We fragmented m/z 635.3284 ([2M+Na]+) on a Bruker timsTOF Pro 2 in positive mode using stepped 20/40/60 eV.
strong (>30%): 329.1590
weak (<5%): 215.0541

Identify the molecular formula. C15H22N4O3. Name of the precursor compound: N2-(2,2-diethyl-3-methoxycyclobutyl)pyrazine-2,3-dicarboxamide. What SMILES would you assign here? CCC1(CC)C(NC(=O)c2nccnc2C(N)=O)CC1OC.
